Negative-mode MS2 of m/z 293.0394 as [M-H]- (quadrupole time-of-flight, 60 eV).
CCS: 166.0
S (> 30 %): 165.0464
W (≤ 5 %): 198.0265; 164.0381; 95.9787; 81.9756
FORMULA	C16H10N2O2S
SMILES	N#Cc1cc(-c2ccccc2)sc1NC(=O)c1ccoc1
